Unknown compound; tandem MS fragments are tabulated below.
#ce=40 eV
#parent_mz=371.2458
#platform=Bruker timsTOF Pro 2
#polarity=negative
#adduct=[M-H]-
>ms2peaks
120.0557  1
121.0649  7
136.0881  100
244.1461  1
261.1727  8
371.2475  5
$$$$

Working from [M-H]-: M = 371.2458 + 1.0073 = 372.2531 Da.
Taking C21H32N4O2 from the 25 candidates at 10 ppm (+1.5 ppm error, RDBE 8).
Candidate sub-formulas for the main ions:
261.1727 C14H21N4O-, loss of C7H10O
136.0881 C7H10N3-, loss of C14H21NO2
121.0649 C8H9O-, loss of C13H22N4O
The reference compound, CC(C)c1ncc(NC(=O)C2CCC(NC(=O)CC3CCCC3)CC2)cn1, has the formula C21H32N4O2.
No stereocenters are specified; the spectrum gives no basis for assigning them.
